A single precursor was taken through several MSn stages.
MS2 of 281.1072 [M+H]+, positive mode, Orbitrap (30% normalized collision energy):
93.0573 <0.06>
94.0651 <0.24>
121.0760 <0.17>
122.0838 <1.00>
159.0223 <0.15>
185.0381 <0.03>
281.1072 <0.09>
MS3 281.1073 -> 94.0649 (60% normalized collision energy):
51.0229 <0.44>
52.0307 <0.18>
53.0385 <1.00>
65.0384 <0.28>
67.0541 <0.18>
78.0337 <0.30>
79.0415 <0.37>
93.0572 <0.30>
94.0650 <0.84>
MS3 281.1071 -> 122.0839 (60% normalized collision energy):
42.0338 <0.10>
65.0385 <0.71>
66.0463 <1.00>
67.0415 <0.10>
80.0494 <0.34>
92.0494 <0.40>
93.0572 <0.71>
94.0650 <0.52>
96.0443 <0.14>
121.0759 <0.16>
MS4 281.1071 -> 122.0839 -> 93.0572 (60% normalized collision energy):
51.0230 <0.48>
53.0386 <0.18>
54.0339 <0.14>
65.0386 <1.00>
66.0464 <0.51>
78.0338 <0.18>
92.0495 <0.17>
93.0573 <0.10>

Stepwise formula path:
C12H17N4O2S+ -(C6H9N3O2S)-> C6H8N+
C12H17N4O2S+ -(C5H7N2O2S)-> C7H10N2+ -(CH3N)-> C6H7N+
Elemental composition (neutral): C12H16N4O2S
2D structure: Cc1cccc(N(C)S(=O)(=O)c2cnn(CC)c2)n1
